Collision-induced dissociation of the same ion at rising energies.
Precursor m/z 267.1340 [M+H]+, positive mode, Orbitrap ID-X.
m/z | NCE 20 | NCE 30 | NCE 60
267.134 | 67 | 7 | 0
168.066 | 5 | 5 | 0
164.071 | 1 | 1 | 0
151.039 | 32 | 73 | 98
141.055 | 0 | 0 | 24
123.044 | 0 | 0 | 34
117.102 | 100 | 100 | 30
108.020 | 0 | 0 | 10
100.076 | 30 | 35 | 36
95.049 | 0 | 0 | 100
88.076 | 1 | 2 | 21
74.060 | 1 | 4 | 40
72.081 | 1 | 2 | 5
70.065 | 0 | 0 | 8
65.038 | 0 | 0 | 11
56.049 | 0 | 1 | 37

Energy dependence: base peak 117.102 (C5H13N2O+) at low CE -> 95.049 (C6H7O+) at high CE.
- Write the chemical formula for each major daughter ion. 151.039 C8H7O3+, 123.044 C7H7O2+, 117.102 C5H13N2O+, 108.020 C6H4O2+, 100.076 C5H10NO+, 95.049 C6H7O+, 88.076 C4H10NO+, 74.060 C3H8NO+
- What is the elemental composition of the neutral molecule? C13H18N2O4
- Give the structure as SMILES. COc1ccc(O)c(C(=O)NCC2CNCCO2)c1
- Compound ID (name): 2-hydroxy-5-methoxy-N-[(morpholin-2-yl)methyl]benzamide
